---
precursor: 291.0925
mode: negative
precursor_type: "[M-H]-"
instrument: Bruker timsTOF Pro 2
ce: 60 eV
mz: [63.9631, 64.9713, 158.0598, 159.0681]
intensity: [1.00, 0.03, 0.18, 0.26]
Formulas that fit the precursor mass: C14H22Cl2O2 (+0.3 ppm), C8H19F2N2O5P (-0.6 ppm), C13H16N4O2S (+1.3 ppm), C8H19F3N4S2 (-1.9 ppm), C6H16F3N6O2P (-9.1 ppm); 40 CHNOPSFCl formulas within 10 ppm. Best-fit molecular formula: C13H16N4O2S. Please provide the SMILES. O=S(=O)(CCC1CC1)Nc1cc(-c2ccncc2)n[nH]1.
